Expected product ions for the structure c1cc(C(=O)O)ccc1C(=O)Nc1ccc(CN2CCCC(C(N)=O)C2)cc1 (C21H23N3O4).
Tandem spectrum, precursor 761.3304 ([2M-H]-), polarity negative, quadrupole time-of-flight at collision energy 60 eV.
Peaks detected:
380.1610 ... 91.2% | 336.1717 ... 100.0% | 127.0884 ... 26.6%
Collision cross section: 218.4
